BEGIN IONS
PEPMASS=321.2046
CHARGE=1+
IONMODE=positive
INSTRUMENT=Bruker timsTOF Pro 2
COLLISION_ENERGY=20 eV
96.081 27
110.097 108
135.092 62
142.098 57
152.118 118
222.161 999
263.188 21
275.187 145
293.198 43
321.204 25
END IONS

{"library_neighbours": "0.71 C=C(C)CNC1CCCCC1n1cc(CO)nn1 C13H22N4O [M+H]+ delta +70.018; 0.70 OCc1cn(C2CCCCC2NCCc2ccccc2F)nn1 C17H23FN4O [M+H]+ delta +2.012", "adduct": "[M+H]+", "neutral_mass": "320.1961", "formula": "C15H24N6O2", "fragments": "222.161 C12H20N3O+; 152.118 C8H14N3+; 110.097 C7H12N+", "groups": "alcohol, secondary amine", "smiles": "CC(C)c1nc(CNC2CCCCC2n2cc(CO)nn2)no1"}
